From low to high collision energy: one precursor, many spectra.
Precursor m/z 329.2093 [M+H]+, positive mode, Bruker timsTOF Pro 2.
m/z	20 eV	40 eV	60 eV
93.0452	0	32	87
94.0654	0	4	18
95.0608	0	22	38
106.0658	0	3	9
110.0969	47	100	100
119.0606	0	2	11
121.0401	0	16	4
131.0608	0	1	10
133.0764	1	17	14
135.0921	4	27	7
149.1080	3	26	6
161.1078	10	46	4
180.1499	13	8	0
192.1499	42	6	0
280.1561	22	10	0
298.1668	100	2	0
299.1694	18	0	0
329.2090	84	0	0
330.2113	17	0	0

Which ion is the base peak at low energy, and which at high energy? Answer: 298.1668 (C16H20N5O+) and 110.0969 (C7H12N+), respectively.
fragments: 298.1668 C16H20N5O+; 280.1561 C16H18N5+; 192.1499 C11H18N3+; 180.1499 C10H18N3+; 161.1078 C10H13N2+; 149.1080 C9H13N2+; 135.0921 C8H11N2+; 133.0764 C8H9N2+
formula: C17H24N6O
smiles: Cc1ccnc(C(=O)NCC2CCCN(C)C2c2ccnn2C)n1
